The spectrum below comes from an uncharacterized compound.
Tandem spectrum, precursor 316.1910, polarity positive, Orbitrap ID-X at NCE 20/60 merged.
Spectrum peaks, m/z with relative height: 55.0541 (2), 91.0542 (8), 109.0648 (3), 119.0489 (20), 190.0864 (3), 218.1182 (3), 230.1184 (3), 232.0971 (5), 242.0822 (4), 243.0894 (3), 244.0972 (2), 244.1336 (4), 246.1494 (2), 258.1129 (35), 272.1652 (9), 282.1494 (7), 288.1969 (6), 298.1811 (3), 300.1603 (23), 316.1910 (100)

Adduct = [M+H]+
Neutral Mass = 315.1834
Precursor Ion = C19H26NO3+
Fragments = 300.1603 C18H22NO3+, 288.1969 C18H26NO2+, 282.1494 C18H20NO2+, 272.1652 C17H22NO2+, 258.1129 C15H16NO3+, 232.0971 C13H14NO3+, 119.0489 C8H7O+, 91.0542 C7H7+
Formula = C19H25NO3
Groups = ketone, methoxy, benzene ring
Smiles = COc1cc2c(cc1OC)C1=CC(=O)C(CC(C)C)CN1CC2
